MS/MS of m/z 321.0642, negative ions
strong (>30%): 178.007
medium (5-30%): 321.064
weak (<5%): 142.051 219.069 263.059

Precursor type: [M-H]-
exact_mass_neutral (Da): 322.0720
Anyone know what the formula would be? C15H15ClN2O4
Product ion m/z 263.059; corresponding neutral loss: C2H2O2
Which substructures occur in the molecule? carboxylic acid, amide, benzene ring, pyridine, aryl chloride
Propose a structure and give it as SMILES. CCC(NC(=O)COc1ccc(Cl)c2cccnc12)C(=O)O
Which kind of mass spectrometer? Bruker timsTOF Pro 2
Which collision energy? 20 eV
Collision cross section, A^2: 178.1
